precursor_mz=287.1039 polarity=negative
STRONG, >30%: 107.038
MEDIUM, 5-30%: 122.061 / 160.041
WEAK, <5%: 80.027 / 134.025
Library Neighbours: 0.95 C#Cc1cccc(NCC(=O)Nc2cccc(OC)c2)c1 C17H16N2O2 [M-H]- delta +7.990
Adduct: [M-H]-
Candidate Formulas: C15H16N2O4 (+0.6 ppm), C9H21ClN2O6 (+8.2 ppm), C13H15F3N2O2 (+9.1 ppm); 38 CHNOPSFCl formulas within 10 ppm
Formula: C15H16N2O4
Fragments: 160.041 C9H6NO2-, 122.061 C7H8NO-, 107.038 C6H5NO-
Smiles: c1(OC)cccc(NC(=O)CCNC(=O)c2ccoc2)c1
Instrument: Bruker timsTOF Pro 2
Collision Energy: 60 eV
Ccs: 169.3
